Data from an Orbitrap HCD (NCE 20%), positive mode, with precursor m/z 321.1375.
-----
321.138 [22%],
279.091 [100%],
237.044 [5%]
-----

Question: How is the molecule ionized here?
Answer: [M+H]+
Question: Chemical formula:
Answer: C15H20N4O2S
Question: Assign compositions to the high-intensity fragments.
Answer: 279.091 C12H15N4O2S+; 237.044 C9H9N4O2S+
Question: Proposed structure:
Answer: c1(SCCC)n[nH]c(=O)nc1Nc1ccccc1OC(C)C
